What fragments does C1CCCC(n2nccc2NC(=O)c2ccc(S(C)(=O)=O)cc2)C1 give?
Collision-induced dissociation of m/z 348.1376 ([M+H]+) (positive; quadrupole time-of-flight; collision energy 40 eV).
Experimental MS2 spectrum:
	121.0290,8
	169.0639,8
	183.0116,25 (C8H7O3S+)
	185.0592,5
	248.0495,100 (C11H10N3O2S+)
	250.0470,6
	266.0597,18 (C11H12N3O3S+)
